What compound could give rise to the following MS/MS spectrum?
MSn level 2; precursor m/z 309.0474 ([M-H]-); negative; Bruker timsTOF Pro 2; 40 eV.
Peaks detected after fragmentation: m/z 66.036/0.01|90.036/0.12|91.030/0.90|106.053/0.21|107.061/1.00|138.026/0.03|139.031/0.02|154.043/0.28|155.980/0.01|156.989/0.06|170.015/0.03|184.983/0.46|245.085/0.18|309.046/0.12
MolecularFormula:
C14H15ClN2O2S
What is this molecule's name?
4-chloro-2,5-dimethyl-N-(6-methylpyridin-2-yl)benzene-1-sulfonamide
Structure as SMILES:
Cc1cccc(NS(=O)(=O)c2cc(C)c(Cl)cc2C)n1
